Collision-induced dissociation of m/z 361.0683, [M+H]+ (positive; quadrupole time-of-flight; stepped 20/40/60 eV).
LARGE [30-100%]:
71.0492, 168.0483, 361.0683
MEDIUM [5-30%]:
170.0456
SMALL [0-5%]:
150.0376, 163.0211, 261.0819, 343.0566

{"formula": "C17H16N2O3S2", "smiles": "c1csc(Oc2ccc(OCc3csc(C4CCCO4)n3)cc2)n1"}
